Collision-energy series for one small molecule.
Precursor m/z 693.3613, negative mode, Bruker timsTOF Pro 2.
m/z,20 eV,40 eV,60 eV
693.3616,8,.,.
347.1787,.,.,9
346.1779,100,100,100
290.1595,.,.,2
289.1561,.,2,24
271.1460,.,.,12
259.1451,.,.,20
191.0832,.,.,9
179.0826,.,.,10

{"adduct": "[2M-H]-", "fragments": "346.1779 C18H24N3O4-, 289.1561 C16H21N2O3-, 271.1460 C16H19N2O2-, 259.1451 C15H19N2O2-", "formula": "C18H25N3O4", "smiles": "C1C2COCCC2(C(=O)NC)CN1C(=O)c1cc(O)nc(C(C)C)c1"}
